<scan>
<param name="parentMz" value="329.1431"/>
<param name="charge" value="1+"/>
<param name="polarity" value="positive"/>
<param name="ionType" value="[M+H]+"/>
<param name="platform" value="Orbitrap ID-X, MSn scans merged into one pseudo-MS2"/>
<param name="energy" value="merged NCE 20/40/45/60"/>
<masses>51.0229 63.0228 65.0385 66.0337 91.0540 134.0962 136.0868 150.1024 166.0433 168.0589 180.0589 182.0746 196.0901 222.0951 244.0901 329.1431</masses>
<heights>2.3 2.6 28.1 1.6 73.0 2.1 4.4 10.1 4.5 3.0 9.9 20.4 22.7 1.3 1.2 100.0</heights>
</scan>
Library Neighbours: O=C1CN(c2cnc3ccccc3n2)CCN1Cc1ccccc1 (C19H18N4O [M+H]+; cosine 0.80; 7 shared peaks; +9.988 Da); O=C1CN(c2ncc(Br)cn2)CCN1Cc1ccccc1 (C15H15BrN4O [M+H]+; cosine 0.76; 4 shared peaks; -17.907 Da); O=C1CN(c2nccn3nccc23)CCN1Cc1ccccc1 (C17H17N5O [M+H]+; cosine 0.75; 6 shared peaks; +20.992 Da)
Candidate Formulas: C17H20N4OS (+0.1 ppm), C18H26Cl2O (-0.8 ppm), C12H23F2N2O4P (-1.6 ppm), C13H23ClF2N2O3 (-2.1 ppm), C14H26F2O2S2 (+4.9 ppm); 25 CHNOPSFCl formulas within 5 ppm
Formula: C17H20N4OS
Precursor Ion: C17H21N4OS+
Diagnostic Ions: 91.0540 = benzyl/tropylium
Smiles: CSc1nc(C)cc(N2CCN(Cc3ccccc3)C(=O)C2)n1
